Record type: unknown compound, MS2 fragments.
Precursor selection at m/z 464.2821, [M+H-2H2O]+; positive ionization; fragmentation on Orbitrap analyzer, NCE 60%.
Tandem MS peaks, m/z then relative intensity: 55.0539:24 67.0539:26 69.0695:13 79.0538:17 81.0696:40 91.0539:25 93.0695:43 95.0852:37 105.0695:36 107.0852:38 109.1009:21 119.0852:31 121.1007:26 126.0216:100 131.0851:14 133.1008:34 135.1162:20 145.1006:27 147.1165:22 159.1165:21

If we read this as [M+H-2H2O]+, the neutral should be 464.2821 + 35.0139 = 499.2960 Da.
Elemental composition C26H45NO6S (-1.6 ppm, RDBE 5), picked from 53 formulas within 5 ppm.
Candidate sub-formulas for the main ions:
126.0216 C2H8NO3S+, loss of C24H34O
107.0852 C8H11+, loss of C18H31NO4S
95.0852 C7H11+, loss of C19H31NO4S
93.0695 C7H9+, loss of C19H33NO4S
81.0696 C6H9+, loss of C20H33NO4S
Substructures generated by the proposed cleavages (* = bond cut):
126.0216 *NCCS(=O)(=O)O
The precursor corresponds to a C26H45NO6S species with structure CC(CCC(=O)NCCS(=O)(=O)O)C1CCC2C3C(O)CC4CC(O)CCC4(C)C3CCC12C.
